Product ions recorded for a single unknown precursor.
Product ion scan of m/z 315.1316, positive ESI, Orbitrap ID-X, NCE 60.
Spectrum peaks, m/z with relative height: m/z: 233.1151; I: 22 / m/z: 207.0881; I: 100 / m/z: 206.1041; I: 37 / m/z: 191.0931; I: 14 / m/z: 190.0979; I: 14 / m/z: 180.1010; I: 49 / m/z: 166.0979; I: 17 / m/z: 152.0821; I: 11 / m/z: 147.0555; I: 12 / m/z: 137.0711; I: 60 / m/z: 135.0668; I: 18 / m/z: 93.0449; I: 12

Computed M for [M+H]+: 315.1316 - 1.0073 = 314.1243
Candidates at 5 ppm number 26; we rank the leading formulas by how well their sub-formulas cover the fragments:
C13H14N8O2 +1.1 ppm, 100%
C10H15FN8O3 -2.5 ppm, 100%
C11H19N6O3P -4.1 ppm, 100%
C12H19ClN6O2 -4.7 ppm, 94%
C13H22N4OS2 +2.6 ppm, 57%
Parsimony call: C13H14N8O2 (+1.1 ppm, RDBE 11) beats C10H15FN8O3, which covers the fragments equally but needs more heteroatom kinds.
Annotated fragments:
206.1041 C9H12N5O+, loss of C4H3N3O
166.0979 C8H12N3O+, loss of C5H3N5O
152.0821 C7H10N3O+, loss of C6H5N5O
147.0555 C8H7N2O+, loss of C5H8N6O
135.0668 C6H7N4+, loss of C7H8N4O2
Compound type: Organonitrogen compounds / Amines
Conclusion: Molidustat, C13H14N8O2, c1(-n2ccnn2)c[nH]n(-c2cc(N3CCOCC3)ncn2)c1=O.
